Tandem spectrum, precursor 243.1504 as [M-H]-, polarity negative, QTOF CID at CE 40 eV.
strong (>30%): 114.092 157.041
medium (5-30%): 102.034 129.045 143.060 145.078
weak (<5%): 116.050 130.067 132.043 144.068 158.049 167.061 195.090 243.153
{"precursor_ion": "C15H19N2O-", "formula": "C15H20N2O", "smiles": "Cc1[nH]c2ccccc2c1NC(=O)CCC(C)C"}
